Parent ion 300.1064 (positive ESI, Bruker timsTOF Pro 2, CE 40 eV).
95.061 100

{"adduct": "[M+H]+", "formula": "C15H11F2N5", "groups": "nitrile; benzene ring; pyridine; pyrazole; aryl fluoride", "smiles": "Cn1cc(CNc2c(C#N)cnc3c(F)cc(F)cc23)cn1"}
